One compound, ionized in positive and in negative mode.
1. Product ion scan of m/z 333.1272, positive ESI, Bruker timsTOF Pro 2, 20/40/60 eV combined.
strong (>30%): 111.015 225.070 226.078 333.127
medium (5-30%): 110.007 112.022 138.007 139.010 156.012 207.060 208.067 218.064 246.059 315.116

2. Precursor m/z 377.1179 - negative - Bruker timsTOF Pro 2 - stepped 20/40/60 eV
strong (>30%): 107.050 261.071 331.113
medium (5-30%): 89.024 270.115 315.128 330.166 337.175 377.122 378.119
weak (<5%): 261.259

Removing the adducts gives 332.1199 from 333.1272 as [M+H]+, 332.1197 from 377.1179 as [M+HCOO]-.
Question: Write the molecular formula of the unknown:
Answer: C17H20N2O3S
Question: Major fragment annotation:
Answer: from the [M+HCOO]- precursor, 331.113 C17H19N2O3S-; 261.071 C13H13N2O2S-; 107.050 C7H7O-
Question: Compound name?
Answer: 2-{2-[(4-methylphenoxy)methyl]-1,3-thiazol-4-yl}-N-[(1s,3s)-3-hydroxycyclobutyl]acetamide
Question: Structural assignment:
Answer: Cc1ccc(OCc2nc(CC(=O)NC3CC(O)C3)cs2)cc1
